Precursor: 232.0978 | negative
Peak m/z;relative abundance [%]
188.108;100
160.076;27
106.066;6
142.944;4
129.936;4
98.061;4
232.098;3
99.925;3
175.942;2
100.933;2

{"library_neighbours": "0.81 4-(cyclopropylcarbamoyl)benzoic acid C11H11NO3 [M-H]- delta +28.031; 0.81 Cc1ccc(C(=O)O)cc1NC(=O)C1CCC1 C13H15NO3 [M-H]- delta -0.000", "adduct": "[M-H]-", "candidate_formulas": "C11H17F2NS (+0.4 ppm), C13H15NO3 (-0.5 ppm), C8H16ClN5O (+3.2 ppm), C6H15N7OS (-3.4 ppm), C7H16N5O2P (+3.9 ppm)", "formula": "C13H15NO3", "fragments": "188.108 C12H14NO-; 160.076 C10H10NO-; 106.066 C7H8N-; 98.061 C5H8NO-", "neutral_losses": "CO2 (carbon dioxide) to 188.108", "rdbe": "7", "smiles": "Cc1ccc(NC(=O)C2CCC2)cc1C(=O)O", "instrument": "Orbitrap ID-X", "collision_energy": "NCE 30"}
